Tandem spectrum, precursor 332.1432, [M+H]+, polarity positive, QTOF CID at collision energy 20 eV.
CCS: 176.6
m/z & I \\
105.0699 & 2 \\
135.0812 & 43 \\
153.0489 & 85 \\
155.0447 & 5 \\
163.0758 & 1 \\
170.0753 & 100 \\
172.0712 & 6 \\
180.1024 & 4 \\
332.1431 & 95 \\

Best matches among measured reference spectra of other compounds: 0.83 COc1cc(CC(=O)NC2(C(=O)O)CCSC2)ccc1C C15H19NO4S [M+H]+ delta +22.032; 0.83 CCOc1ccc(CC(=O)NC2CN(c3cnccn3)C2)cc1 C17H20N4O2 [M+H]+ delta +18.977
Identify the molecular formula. C17H21N3O2S
Main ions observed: 180.1024 C10H14NO2+; 170.0753 C7H12N3S+; 153.0489 C7H9N2S+; 135.0812 C9H11O+
Structure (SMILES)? C1c2sc(N)nc2CCC1NC(=O)Cc1cc(C)ccc1OC
